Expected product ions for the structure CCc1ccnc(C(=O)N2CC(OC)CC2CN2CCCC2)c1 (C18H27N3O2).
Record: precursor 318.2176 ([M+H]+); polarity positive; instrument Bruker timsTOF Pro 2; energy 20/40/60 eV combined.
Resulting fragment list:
strong (>30%): 106.0662 247.1451 318.2184
medium (5-30%): 79.0556 134.0608 175.0876
weak (<5%): 77.0401 120.0816 136.1130 215.1186
Collision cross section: 180.8
